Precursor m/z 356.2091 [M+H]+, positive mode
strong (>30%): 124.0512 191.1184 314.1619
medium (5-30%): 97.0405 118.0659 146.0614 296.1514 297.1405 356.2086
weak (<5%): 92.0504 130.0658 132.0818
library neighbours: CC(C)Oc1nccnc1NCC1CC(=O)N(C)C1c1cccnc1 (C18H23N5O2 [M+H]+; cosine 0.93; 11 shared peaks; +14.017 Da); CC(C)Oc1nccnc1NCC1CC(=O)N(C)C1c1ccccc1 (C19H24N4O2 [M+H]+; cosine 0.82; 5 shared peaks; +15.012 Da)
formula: C19H25N5O2
fragments: 314.1619 C16H20N5O2+; 296.1514 C16H18N5O+; 191.1184 C11H15N2O+; 146.0614 C9H8NO+; 130.0658 C9H8N+; 124.0512 C5H6N3O+; 118.0659 C8H8N+; 97.0405 C4H5N2O+
smiles: CCN1C(=O)CC(CNc2nccnc2OC(C)C)C1c1cccnc1
instrument: Bruker timsTOF Pro 2
collision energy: stepped 20/40/60 eV
ccs: 190.1
